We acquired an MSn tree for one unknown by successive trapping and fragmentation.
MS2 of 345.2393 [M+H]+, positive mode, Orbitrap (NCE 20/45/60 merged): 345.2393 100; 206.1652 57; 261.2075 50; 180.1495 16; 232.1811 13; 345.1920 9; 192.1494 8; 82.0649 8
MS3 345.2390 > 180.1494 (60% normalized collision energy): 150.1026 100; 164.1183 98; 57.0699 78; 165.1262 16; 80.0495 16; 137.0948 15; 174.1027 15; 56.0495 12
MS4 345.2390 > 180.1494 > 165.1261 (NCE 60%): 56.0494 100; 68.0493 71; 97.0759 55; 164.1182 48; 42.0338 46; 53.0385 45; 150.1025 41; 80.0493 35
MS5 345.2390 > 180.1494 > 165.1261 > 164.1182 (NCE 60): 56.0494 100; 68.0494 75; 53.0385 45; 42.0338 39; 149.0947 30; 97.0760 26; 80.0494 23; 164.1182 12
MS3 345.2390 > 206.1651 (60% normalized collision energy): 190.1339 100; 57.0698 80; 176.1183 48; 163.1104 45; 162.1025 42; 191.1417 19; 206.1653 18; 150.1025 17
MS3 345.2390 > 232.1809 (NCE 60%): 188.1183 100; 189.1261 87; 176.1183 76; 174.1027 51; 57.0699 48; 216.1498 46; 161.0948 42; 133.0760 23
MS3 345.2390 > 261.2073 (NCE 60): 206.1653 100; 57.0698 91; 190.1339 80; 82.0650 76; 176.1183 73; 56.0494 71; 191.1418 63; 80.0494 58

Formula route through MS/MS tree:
C18H29N6O+ -(C8H11N3O)-> C10H18N3+ -(CH3)-> C9H15N3+ -(H)-> C9H14N3+
C18H29N6O+ -(C6H9N3O)-> C12H20N3+
C18H29N6O+ -(C4H7N3O)-> C14H22N3+
C18H29N6O+ -(C3H4N2O)-> C15H25N4+
{"formula": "C18H28N6O", "smiles": "CCc1cc(N2CCN(Cc3nnc(C)o3)CC2)nc(C(C)(C)C)n1"}
